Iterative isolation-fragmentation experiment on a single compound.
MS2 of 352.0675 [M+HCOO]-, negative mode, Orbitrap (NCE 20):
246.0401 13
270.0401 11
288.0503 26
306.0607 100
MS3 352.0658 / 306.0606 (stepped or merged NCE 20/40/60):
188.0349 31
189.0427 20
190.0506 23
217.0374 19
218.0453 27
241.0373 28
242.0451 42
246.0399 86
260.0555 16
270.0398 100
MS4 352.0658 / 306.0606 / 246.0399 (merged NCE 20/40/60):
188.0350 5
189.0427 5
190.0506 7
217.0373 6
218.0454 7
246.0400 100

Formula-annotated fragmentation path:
C15H14NO9-, minus CH2O2 gives C14H12NO7-, minus C2H4O2 gives C12H8NO5-
{"formula": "C14H13NO7", "smiles": "O=C1NC2C(=CC(O)C(O)C2O)c2cc3c(c(O)c21)OCO3", "name": "Narciclasine"}
